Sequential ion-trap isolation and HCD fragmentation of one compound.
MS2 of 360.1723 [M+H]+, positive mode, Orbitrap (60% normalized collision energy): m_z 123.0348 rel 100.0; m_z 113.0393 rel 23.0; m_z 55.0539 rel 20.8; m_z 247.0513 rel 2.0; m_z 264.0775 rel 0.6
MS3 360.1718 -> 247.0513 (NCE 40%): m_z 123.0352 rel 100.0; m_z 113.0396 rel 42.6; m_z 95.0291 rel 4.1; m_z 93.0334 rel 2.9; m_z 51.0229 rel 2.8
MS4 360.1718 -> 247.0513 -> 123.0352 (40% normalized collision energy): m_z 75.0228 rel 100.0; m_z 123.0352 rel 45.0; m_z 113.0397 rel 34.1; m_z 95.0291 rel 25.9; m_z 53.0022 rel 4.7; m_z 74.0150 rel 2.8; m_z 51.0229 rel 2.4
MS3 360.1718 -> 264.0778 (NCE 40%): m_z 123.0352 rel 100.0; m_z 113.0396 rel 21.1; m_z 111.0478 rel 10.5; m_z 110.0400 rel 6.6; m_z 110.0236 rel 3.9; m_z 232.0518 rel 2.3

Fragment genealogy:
C19H23FN3O3+ -(C7H15N)-> C12H8FN2O3+
C19H23FN3O3+ -(C7H12)-> C12H11FN3O3+
Best-fit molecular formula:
C19H22FN3O3
Which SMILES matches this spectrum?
COc1cc(=O)n(-c2ccc(F)cc2)nc1C(=O)NC1CCCCCC1
